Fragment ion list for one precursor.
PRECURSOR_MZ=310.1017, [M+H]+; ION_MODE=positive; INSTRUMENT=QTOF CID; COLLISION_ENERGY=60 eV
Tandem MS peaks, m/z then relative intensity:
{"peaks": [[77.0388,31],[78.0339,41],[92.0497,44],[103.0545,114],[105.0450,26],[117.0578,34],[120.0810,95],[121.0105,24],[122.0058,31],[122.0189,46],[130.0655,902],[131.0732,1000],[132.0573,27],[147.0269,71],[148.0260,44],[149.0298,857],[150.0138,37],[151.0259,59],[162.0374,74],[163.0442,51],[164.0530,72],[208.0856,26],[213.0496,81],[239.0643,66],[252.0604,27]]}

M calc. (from [M+H]+): 310.1017 - 1.0073 = 309.0944 Da
Mass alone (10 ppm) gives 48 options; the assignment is C17H15N3OS, error +2.7 ppm, RDBE 12.
Breaking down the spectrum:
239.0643 C14H11N2S+, loss of C3H5NO
213.0496 C12H9N2S+, loss of C5H7NO
117.0578 C8H7N+, loss of C9H9N2OS
92.0497 C6H6N+, loss of C11H10N2OS
78.0339 C5H4N+, loss of C12H12N2OS
77.0388 C6H5+, loss of C11H11N3OS; phenyl
Cleaved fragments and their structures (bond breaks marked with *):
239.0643 *c1ccc(-c2nc(-c3ccccn3)sc2*)cc1
92.0497 *Nc1ccc(*)cc1
78.0339 *c1ccccn1
77.0388 *c1ccc(*)cc1
Confirmed: CC(=O)Nc1ccc(-c2nc(-c3ccccn3)sc2C)cc1 (C17H15N3OS).
